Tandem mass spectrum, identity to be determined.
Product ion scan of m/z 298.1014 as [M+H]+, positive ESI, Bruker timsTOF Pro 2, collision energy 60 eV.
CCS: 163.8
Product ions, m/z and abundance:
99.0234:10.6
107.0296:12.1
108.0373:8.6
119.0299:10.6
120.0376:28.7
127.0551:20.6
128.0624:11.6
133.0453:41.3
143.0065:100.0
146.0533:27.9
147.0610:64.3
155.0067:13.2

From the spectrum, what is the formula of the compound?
C15H17ClFNO2
Compound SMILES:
O=C(NCC1(c2ccc(F)cc2Cl)CC1)C1CCOC1
